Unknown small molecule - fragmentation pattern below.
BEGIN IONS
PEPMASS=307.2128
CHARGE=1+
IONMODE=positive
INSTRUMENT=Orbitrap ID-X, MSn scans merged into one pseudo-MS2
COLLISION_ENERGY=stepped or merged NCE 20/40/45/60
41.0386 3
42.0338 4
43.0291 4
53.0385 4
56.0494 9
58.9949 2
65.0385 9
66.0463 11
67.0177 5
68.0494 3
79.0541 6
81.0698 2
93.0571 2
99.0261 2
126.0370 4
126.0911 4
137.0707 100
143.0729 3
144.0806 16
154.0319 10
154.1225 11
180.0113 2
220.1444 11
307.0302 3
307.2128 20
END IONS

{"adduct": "[M+H]+", "formula": "C16H26N4O2", "groups": "amide; tertiary amine; morpholine; pyrazole", "smiles": "Cc1nn(C)c(C)c1C(=O)NCC1(N2CCOCC2)CCC1"}
